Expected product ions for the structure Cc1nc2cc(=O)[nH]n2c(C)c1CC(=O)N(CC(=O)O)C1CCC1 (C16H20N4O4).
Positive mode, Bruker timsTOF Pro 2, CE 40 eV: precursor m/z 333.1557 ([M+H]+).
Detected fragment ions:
abundant (30-100%): 176.0821,222.0877
less abundant (5-30%): 178.0942,204.0770,305.1249,333.1555
low abundance (0-5%): 148.0869,149.0946,194.0929
CCS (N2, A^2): 179.1
